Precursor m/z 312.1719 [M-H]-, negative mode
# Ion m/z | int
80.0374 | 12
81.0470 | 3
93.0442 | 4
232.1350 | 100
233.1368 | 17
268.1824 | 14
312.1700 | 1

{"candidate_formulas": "C18H23N3O2 (+0.5 ppm), C11H23N9S (-1.7 ppm), C11H28N3O5P (+8.0 ppm); 26 CHNOPSFCl formulas within 10 ppm", "formula": "C18H23N3O2", "precursor_ion": "C18H22N3O2-", "smiles": "c1(C(CC(=O)O)C2CCN(Cc3cc[nH]n3)CC2)ccccc1", "name": "3-phenyl-3-{1-[(1H-pyrazol-3-yl)methyl]piperidin-4-yl}propanoic acid", "instrument": "Bruker timsTOF Pro 2", "collision_energy": "40 eV", "ccs": "196.2"}
